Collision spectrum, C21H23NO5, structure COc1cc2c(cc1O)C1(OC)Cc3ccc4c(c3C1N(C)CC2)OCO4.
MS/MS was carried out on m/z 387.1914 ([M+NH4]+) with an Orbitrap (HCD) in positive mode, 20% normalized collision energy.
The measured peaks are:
160.0753 2
206.1173 3
207.1210 5
330.1237 2
343.1665 2
369.1809 70
387.1919 100
